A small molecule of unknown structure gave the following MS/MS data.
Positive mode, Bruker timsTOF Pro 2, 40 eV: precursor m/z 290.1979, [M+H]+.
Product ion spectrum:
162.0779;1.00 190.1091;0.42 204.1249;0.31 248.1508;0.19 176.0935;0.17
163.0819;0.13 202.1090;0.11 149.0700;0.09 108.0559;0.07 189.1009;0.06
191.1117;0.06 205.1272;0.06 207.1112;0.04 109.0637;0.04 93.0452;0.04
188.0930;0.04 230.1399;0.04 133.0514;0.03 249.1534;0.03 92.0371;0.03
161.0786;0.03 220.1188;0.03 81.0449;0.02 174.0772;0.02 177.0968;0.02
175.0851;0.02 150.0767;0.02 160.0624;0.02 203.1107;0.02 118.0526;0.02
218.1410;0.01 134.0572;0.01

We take [M+H]+, so the intact neutral weighs 290.1979 - 1.0073 = 289.1906 Da.
Entry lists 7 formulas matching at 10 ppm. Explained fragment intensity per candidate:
C15H23N5O +1.3 ppm, 89%
C12H24FN5O2 -2.7 ppm, 69%
C13H28N3O2P -4.5 ppm, 78%
C14H28ClN3O -5.1 ppm, 76%
Best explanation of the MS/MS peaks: C15H23N5O (+1.3 ppm, RDBE 7).
Main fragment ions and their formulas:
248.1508 C12H18N5O+, loss of propene (C3H6)
207.1112 C9H13N5O+, loss of C6H11
204.1249 C10H14N5+, loss of C5H10O
202.1090 C10H12N5+, loss of C5H12O
190.1091 C9H12N5+, loss of C6H12O
176.0935 C8H10N5+, loss of C7H14O
162.0779 C7H8N5+, loss of C8H16O
108.0559 C5H6N3+, loss of C10H18N2O
93.0452 C5H5N2+, loss of C10H19N3O
Cleavage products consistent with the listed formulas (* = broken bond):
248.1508 *n1c(-c2ccc[nH]2)nnc1N1CCCOC(C)C1
190.1091 *N(*)c1nnc(-c2ccc[nH]2)n1C(C)C
108.0559 *c1nnc(*)n1C(C)C
Correct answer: CC1CN(c2nnc(-c3ccc[nH]3)n2C(C)C)CCCO1 with formula C15H23N5O
